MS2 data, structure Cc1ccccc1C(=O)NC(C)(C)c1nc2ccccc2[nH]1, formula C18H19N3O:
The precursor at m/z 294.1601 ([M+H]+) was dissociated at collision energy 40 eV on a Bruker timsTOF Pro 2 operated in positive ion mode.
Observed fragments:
strong (>30%): 119.0495 [C8H7O+] 159.0921 [C10H11N2+]
medium (5-30%): 91.0544 [C7H7+] 119.0608 [C7H7N2+]
weak (<5%): 92.0499 [C6H6N+]
Collision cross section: 174.3
